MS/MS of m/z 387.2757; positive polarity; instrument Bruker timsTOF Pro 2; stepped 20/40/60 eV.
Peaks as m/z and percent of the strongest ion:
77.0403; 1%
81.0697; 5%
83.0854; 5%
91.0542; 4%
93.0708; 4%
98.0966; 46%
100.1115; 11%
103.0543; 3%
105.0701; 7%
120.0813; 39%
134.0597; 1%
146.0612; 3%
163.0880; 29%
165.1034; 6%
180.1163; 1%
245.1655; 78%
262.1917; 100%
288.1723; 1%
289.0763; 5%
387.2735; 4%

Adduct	[M+H]+
Precursor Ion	C22H35N4O2+
Formula	C22H34N4O2
Smiles	O=C(NCc1cccc(CNC(=O)NC2CCCCC2)c1)NC1CCCCC1
